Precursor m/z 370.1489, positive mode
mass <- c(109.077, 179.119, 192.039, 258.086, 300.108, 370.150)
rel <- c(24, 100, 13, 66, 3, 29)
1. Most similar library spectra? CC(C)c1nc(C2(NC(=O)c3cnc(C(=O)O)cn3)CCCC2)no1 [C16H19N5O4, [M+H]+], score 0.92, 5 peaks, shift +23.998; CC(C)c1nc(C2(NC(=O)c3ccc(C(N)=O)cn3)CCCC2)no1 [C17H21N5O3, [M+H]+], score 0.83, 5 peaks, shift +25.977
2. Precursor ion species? [M+H]+
3. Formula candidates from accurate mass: C18H22ClF2N3O (-0.9 ppm), C16H18F3N5O2 (+1.0 ppm), C21H21ClFN3 (+2.2 ppm), C13H19N7O6 (+5.3 ppm), C16H24ClN5OS (+7.1 ppm); 76 CHNOPSFCl formulas within 10 ppm
4. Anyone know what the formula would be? C16H18F3N5O2
5. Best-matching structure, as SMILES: C(=O)(NC1(c2noc(C(C)C)n2)CCCC1)c1cncc(C(F)(F)F)n1
6. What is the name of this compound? N-{1-[5-(propan-2-yl)-1,2,4-oxadiazol-3-yl]cyclopentyl}-6-(trifluoromethyl)pyrazine-2-carboxamide
7. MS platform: Bruker timsTOF Pro 2
8. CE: 20 eV
9. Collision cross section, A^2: 183.1
